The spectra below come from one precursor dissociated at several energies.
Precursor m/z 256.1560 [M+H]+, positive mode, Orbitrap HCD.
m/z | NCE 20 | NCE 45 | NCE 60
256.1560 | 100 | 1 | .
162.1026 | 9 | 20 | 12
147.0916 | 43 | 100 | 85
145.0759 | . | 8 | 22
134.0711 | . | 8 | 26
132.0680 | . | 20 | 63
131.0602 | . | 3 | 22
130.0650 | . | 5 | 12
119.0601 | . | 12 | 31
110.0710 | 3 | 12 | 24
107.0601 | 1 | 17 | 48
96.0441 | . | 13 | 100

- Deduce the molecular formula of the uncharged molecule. C14H17N5
- Identify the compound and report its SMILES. C1CN(c2ccccn2)CC1Nc1cc(C)ncn1
- Which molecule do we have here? 6-methyl-N-[1-(pyridin-2-yl)pyrrolidin-3-yl]pyrimidin-4-amine
